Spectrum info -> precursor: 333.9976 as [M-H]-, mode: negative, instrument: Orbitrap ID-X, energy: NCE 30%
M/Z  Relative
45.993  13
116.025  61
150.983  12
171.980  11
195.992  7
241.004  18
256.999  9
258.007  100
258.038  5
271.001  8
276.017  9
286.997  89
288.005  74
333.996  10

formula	C12H6ClN5O5
fragments	288.005 C12H5ClN4O3-, 286.997 C12H4ClN4O3-, 258.007 C12H5ClN3O2-
smiles	O=[N+]([O-])c1cc(Nc2ccc3nonc3c2[N+](=O)[O-])ccc1Cl
name	HIF-2alpha-IN-3
